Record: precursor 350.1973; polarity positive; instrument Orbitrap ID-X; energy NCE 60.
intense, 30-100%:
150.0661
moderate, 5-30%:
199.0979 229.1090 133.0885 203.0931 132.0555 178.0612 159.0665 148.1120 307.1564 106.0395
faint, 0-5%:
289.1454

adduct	[M+H]+
formula	C20H23N5O
groups	amide, aniline nitrogen, benzene ring, piperazine, pyrazole, pyrimidine
smiles	C1CN(C(=O)c2cc(C)n3nccc3n2)CCN1c1cc(C)ccc1C
name	1-(2,5-DIMETHYLPHENYL)-4-{7-METHYLPYRAZOLO[1,5-A]PYRIMIDINE-5-CARBONYL}PIPERAZINE
